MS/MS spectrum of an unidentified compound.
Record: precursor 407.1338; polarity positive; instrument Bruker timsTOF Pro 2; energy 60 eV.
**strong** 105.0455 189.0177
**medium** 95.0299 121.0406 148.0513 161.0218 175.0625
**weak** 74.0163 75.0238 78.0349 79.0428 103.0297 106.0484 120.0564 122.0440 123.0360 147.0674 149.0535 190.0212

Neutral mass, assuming [M+H]+: 407.1338 - 1.0073 = 406.1265 Da.
Of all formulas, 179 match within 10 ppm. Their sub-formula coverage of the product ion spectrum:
C14H15FN10O4 +0.9 ppm, 100%
C17H22F3N2O4P -1.0 ppm, 100%
C19H17F3N4O3 +3.1 ppm, 100%
Equally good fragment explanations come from C19H17F3N4O3 and C14H15FN10O4. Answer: C19H17F3N4O3, with +3.1 ppm error and RDBE 12.
Major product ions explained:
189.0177 C8H4F3O2+, loss of C11H14N4O
161.0218 C7H4F3O+, loss of C12H14N4O2
Compound: C(F)(F)(F)Oc1ccc(C(=O)NC(c2nc(-c3ccncc3)no2)C(C)C)cc1; Formula: C19H17F3N4O3
